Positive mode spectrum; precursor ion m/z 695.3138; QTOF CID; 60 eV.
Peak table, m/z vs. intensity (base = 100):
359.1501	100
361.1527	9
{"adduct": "[2M+Na]+", "formula": "C16H24N4O2S", "precursor_ion": "C32H48N8NaO4S2+"}
